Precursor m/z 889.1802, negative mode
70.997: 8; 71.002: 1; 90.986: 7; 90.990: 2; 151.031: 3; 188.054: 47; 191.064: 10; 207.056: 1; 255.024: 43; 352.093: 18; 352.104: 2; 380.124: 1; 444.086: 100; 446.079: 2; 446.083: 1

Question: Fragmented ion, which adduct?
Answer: [2M-H]-
Question: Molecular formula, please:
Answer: C21H20FN3O3S2
Question: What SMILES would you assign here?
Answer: Cc1nc(Cc2ccccc2)sc1C(=O)Nc1ccc(F)c(N2CCCS2(=O)=O)c1
Question: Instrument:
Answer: Bruker timsTOF Pro 2
Question: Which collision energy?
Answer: 60 eV
Question: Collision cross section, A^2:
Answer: 278.0
